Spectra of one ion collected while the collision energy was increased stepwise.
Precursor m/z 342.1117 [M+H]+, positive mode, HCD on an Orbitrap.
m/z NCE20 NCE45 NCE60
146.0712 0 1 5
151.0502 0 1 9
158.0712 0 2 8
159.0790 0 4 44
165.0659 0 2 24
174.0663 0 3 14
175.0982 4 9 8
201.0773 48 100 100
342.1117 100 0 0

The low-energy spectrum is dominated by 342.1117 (C17H17ClN5O+), the high-energy spectrum by 201.0773 (C10H9N4O+).
Q: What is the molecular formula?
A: C17H16ClN5O
Q: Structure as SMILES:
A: O=C(NCc1cccc(Cl)c1)NCc1ccnc(-n2ccnc2)c1
